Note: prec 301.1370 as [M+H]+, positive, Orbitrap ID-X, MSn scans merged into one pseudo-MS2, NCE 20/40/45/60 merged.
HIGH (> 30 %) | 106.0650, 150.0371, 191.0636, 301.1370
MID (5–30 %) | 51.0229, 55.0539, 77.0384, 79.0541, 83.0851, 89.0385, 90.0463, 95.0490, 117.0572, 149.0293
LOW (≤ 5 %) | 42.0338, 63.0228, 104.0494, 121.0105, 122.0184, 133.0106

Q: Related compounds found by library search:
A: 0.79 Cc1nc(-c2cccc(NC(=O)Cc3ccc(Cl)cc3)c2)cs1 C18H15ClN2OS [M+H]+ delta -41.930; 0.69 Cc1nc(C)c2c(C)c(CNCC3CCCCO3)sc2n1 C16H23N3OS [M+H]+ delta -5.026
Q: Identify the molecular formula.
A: C17H20N2OS
Q: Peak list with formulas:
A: 191.0636 C10H11N2S+; 117.0572 C8H7N+; 106.0650 C7H8N+; 95.0490 C6H7O+; 83.0851 C6H11+; 79.0541 C6H7+; 77.0384 C6H5+; 55.0539 C4H7+
Q: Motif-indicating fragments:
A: 77.0384 = phenyl
Q: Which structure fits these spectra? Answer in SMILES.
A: Cc1nc(-c2cccc(NC(=O)C3CCCCC3)c2)cs1
Q: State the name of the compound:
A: N-[3-(2-methyl-1,3-thiazol-4-yl)phenyl]cyclohexanecarboxamide
